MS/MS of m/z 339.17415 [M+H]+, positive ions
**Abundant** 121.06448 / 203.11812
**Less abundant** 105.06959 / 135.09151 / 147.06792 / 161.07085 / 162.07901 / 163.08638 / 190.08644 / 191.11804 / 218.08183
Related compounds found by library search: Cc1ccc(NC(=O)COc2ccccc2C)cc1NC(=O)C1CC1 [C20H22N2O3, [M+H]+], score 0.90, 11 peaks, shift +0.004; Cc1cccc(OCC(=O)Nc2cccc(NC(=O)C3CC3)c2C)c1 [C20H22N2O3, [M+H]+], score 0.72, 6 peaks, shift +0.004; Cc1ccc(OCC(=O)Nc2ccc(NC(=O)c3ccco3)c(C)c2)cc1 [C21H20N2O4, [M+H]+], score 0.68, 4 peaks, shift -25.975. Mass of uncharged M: 338.1664. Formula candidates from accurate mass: C15H20F2N6O (+0.6 ppm), C17H26N2O3S (+1.4 ppm), C15H28FO5P (+3.1 ppm), C14H24F2N2O5 (+4.6 ppm); 24 CHNOPSFCl formulas within 5 ppm. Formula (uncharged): C17H26N2O3S. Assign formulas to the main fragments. 203.11812 C12H15N2O+; 191.11804 C11H15N2O+; 147.06792 C9H9NO+; 135.09151 C8H11N2+; 121.06448 C8H9O+; 105.06959 C8H9+. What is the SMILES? CC(NC(=O)CN(C1CCCCC1)S(C)(=O)=O)c1ccccc1. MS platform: Orbitrap ID-X. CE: NCE 30%.
